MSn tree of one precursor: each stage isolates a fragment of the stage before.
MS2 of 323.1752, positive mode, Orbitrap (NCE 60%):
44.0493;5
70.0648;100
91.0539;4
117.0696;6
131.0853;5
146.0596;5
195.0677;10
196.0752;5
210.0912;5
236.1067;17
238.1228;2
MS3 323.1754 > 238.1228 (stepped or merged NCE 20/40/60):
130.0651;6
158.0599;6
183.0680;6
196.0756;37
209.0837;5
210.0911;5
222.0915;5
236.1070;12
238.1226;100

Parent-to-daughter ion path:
C20H23N2O2+ -(C4H7NO)-> C16H16NO+
{"adduct": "[M+H]+", "formula": "C20H22N2O2", "class": "Gelsemium alkaloids", "np_class": "Alkaloids > Tryptophan alkaloids > Corynanthe type", "smiles": "C=CC12CN(C)C3C4COC(CC41)C1(C(=O)Nc4ccccc41)C32", "name": "Gelsemine", "main_family": "Gelsemiaceae"}
